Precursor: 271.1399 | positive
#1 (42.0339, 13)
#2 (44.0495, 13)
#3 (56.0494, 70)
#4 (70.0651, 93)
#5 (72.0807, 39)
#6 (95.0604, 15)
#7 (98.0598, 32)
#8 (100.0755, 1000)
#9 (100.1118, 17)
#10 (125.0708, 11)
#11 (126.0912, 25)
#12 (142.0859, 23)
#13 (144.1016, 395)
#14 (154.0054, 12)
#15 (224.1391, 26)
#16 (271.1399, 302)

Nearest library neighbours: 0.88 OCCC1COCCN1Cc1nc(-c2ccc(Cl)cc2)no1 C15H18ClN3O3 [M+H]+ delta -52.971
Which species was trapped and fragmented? [M+H]+
What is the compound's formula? C11H18N4O4
Neutral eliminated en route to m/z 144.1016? C4H5N3O2
Which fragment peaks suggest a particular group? 100.0755 = methylene-morpholinium
Chemical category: Organoheterocyclic compounds > Azoles > Imidazoles
Structural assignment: C(O)(CN1CCOCC1)Cn1c([N+](=O)[O-])cnc1C
Name: Morinidazole (R enantiomer)
Instrument: Orbitrap ID-X
CE: NCE 20/30/60 merged
